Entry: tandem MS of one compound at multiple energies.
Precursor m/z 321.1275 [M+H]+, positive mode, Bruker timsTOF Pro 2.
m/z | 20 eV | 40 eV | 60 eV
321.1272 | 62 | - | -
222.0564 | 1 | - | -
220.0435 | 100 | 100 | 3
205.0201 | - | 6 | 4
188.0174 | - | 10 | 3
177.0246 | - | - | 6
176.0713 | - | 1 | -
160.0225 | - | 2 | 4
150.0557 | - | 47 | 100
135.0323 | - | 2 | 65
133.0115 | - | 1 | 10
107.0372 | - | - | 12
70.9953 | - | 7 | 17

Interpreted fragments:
220.0435 C11H10NO2S+
Deduce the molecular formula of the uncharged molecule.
C16H20N2O3S
Structure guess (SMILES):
COc1cc(-c2nc(CN3CCOCC3C)cs2)ccc1O
Which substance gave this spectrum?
2-methoxy-4-{4-[(3-methylmorpholin-4-yl)methyl]-1,3-thiazol-2-yl}phenol
